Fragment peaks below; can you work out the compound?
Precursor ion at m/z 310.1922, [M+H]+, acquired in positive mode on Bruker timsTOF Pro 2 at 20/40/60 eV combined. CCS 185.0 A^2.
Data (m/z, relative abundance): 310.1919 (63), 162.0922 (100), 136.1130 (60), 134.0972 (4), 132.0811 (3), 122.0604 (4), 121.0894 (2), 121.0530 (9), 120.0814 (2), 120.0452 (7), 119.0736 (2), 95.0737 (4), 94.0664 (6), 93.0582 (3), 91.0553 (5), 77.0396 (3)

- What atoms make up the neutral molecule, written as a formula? C19H23N3O
- Candidate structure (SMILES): Cc1cc(C(=O)Nc2ccc3c(c2)CNCC3)c(C)n1C1CC1
